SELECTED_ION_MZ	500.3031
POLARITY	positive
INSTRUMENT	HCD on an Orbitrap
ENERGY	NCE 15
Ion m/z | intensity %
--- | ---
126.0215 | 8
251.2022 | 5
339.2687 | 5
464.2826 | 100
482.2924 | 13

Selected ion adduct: [M+H]+
Candidate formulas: C22H39ClFN9O (+1.6 ppm), C26H45NO6S (-1.9 ppm), C27H47ClNO3P (-4.8 ppm); 52 CHNOPSFCl formulas within 5 ppm
Determine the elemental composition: C26H45NO6S
Which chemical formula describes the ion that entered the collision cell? C26H46NO6S+
NP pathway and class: Terpenoids > Steroids > Cholane steroids
Identify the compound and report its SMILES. CC(CCC(=O)NCCS(=O)(=O)O)C1CCC2C3CCC4CC(O)CCC4(C)C3CC(O)C12C
Compound: Taurodeoxycholic acid
Natural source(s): Homo sapiens
